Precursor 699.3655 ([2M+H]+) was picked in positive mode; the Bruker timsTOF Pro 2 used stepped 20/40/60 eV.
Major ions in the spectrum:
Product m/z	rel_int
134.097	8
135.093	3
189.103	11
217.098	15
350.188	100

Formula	C21H23N3O2
Precursor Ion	C42H47N6O4+
Fragments	350.188 C21H24N3O2+; 217.098 C12H13N2O2+; 189.103 C11H13N2O+; 135.093 C8H11N2+; 134.097 C9H12N+
Smiles	CCc1ccc(N2CC(C(=O)N3CCCc4ncccc43)CC2=O)cc1
Name	1-(4-ethylphenyl)-4-(1,2,3,4-tetrahydro-1,5-naphthyridine-1-carbonyl)pyrrolidin-2-one
